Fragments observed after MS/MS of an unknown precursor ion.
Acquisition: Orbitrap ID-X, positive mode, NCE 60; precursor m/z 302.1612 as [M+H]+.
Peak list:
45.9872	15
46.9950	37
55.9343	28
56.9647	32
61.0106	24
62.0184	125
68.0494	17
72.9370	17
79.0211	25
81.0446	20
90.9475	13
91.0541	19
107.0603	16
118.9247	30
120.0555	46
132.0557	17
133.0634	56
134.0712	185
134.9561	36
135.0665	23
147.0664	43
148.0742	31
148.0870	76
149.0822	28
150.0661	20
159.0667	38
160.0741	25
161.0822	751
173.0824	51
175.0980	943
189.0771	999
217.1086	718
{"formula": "C15H19N5O2", "smiles": "c12cccnc1n(C)c(N1CCOC(C(=O)NC3CC3)C1)n2"}
